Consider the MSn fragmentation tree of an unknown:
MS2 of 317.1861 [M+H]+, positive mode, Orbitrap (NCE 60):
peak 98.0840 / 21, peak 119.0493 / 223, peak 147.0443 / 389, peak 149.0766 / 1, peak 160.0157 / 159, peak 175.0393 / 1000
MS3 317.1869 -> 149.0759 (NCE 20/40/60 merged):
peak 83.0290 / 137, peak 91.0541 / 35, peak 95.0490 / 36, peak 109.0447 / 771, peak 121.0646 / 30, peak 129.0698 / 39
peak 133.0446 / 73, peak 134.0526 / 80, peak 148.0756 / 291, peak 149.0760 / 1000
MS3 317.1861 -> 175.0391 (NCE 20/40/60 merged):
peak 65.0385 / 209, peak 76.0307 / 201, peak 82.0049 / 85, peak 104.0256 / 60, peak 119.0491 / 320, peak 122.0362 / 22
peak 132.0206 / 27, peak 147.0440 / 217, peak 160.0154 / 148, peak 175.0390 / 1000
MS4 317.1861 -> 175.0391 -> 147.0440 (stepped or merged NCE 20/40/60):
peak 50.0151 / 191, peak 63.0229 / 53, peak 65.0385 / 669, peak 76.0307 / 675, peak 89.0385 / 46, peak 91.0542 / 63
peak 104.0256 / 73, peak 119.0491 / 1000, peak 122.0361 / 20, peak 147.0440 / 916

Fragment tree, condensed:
C18H25N2O3+ -(C8H18N2)-> C10H7O3+ -(CO)-> C9H7O2+
Identify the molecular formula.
C18H24N2O3
Annotation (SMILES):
c1(OC)ccc2occ(C(=O)N3CCN(C)CC3C(C)C)c2c1
